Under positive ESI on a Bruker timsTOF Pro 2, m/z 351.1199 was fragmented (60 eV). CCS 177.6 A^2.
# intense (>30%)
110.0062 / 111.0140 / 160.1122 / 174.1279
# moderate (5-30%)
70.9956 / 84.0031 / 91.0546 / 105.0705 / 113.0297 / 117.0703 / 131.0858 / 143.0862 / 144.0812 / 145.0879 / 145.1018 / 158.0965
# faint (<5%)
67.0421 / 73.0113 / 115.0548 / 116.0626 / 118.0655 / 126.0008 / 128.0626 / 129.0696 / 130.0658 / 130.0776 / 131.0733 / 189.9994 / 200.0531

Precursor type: [M+H]+
Which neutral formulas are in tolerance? C17H22N2O2S2 (+1.0 ppm), C13H23Cl2F3N2O (-3.8 ppm), C11H25Cl2FN4OS (+4.6 ppm), C19H20F2O2S (-7.4 ppm), C16H21ClF2O4 (+8.5 ppm); 103 CHNOPSFCl formulas within 10 ppm
Provide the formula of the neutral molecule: C17H22N2O2S2
Which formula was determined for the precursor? C17H23N2O2S2+
Which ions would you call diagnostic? 91.0546 = benzyl/tropylium
Substructures: sulfone; tertiary amine; benzene ring; thiazole
Structure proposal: CC1(C)CN(Cc2csc(CS(C)(=O)=O)n2)Cc2ccccc21
